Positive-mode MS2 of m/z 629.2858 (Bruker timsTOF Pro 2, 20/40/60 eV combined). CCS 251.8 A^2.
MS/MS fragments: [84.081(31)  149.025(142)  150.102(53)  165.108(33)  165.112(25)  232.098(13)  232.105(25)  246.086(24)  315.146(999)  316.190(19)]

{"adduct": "[2M+H]+", "formula": "C16H18N4O3", "fragments": "315.146 C16H19N4O3+, 150.102 C8H12N3+, 149.025 C8H5O3+, 84.081 C5H10N+", "name": "1-(1,3-dioxaindane-4-carbonyl)-2-(5-methyl-1H-1,2,4-triazol-3-yl)piperidine", "smiles": "Cc1nc(C2CCCCN2C(=O)c2cccc3c2OCO3)n[nH]1"}
